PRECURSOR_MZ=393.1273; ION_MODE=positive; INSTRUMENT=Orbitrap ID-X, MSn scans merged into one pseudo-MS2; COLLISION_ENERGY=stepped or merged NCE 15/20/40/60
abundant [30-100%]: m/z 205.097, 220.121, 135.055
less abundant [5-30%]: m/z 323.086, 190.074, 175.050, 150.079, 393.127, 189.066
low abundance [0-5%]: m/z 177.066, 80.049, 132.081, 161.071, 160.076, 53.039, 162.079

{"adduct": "[M+H]+", "candidate_formulas": "C14H28Cl2FN2O3P (+0.4 ppm), C15H25F4O3PS (+0.5 ppm), C19H21FN2O4S (-1.5 ppm), C11H20ClF3N6O4 (+3.5 ppm); 81 CHNOPSFCl formulas within 5 ppm", "formula": "C19H21FN2O4S", "smiles": "Cc1cc(F)ccc1S(=O)(=O)Nc1ccc2c(c1)N(C)C(=O)C(C)(C)CO2"}
